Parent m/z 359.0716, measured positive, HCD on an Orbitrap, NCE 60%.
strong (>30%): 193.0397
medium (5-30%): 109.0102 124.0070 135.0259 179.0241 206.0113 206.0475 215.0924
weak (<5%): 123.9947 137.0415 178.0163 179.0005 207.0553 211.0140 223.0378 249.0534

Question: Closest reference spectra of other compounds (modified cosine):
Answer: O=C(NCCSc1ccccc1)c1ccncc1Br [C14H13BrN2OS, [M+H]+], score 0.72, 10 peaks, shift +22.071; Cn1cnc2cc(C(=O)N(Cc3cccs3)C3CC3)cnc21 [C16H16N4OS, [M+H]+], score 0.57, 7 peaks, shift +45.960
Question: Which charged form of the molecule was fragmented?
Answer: [M+H]+
Question: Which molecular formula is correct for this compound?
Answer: C17H15ClN4OS
Question: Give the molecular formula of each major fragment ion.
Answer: 206.0113 C9H5ClN3O+, 135.0259 C8H7S+, 109.0102 C6H5S+
Question: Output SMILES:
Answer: O=C(NCCSc1ccccc1)c1cc(-n2cnnc2)ccc1Cl
